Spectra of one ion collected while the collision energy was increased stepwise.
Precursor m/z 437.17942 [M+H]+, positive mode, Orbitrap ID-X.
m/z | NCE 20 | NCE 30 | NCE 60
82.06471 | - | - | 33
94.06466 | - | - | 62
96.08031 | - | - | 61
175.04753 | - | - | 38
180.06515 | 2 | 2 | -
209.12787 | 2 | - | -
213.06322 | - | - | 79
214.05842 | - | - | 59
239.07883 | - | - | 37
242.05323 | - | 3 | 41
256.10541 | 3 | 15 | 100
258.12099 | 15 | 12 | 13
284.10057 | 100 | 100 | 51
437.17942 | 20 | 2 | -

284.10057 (C13H13F3N3O+) dominates at low energy and 256.10541 (C12H13F3N3+) at high energy.
1. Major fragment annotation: 284.10057 C13H13F3N3O+; 258.12099 C12H15F3N3+; 256.10541 C12H13F3N3+; 239.07883 C12H10F3N2+; 213.06322 C10H8F3N2+; 175.04753 C7H6F3N2+; 96.08031 C6H10N+; 94.06466 C6H8N+
2. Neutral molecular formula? C21H23F3N4O3
3. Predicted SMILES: COc1cccc(NC(=O)N2CCC3CN(c4ccc(C(F)(F)F)cn4)CC32)c1OC
